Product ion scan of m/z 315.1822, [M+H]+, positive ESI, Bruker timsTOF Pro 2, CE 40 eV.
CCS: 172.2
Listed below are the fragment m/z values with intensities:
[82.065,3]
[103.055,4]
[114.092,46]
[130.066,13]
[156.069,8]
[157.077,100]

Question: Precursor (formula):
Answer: C17H23N4O2+
Question: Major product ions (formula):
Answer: 157.077 C10H9N2+; 156.069 C10H8N2+; 114.092 C6H12NO+
Question: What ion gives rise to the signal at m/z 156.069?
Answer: C10H8N2+
Question: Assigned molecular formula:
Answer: C17H22N4O2
Question: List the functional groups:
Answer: amide; methoxy; tertiary amine; benzene ring; pyrrolidine; imidazole
Question: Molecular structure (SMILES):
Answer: COCC1(C(N)=O)CCCN1Cc1nccn1-c1ccccc1
Question: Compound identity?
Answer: 2-(methoxymethyl)-1-[(1-phenyl-1H-imidazol-2-yl)methyl]pyrrolidine-2-carboxamide
